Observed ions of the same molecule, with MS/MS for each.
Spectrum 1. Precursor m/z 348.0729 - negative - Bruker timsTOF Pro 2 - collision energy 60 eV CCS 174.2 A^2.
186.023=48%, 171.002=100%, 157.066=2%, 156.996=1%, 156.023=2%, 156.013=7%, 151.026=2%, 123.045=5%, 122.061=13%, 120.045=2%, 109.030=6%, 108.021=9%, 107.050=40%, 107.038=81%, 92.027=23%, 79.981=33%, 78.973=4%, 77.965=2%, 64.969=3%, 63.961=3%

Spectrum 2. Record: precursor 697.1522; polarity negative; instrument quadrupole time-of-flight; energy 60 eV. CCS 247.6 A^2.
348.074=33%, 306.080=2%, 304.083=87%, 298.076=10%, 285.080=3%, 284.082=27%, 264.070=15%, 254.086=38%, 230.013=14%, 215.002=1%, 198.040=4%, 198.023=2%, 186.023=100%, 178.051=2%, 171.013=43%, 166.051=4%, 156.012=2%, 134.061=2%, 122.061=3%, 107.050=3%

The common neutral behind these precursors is 349.0802 from 348.0729 as [M-H]-, 349.0797 from 697.1522 as [2M-H]-.
Proposed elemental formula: C14H17F2NO5S
Product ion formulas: from the [M-H]- precursor, 186.023 C7H8NO3S-; 108.021 C6H4O2-; 107.050 C7H7O-; 92.027 C6H4O-; 79.981 H2NO2S-
Report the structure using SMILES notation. COc1cc(S(=O)(=O)NCC2C(C)(C)C2(F)F)ccc1C(=O)O
